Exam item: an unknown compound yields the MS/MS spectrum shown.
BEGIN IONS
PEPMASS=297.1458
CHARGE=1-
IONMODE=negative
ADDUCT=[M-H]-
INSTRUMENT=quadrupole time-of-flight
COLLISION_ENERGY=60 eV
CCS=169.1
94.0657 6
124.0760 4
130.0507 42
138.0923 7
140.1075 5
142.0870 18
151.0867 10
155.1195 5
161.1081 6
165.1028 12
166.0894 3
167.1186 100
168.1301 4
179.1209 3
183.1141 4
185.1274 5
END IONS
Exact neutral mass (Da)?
298.1529
Composition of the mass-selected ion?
C14H21N2O5-
Major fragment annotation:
167.1186 C9H15N2O-; 142.0870 C7H12NO2-; 130.0507 C5H8NO3-
Which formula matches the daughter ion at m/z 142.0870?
C7H12NO2-
Which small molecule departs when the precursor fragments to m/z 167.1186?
C5H6O4
Determine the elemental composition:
C14H22N2O5
How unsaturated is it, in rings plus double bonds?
5
Moieties:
carboxylic acid, amide, morpholine
Deduced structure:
CC(=O)NC(C(=O)N1CCOC(C(=O)O)C1)C1CCCC1
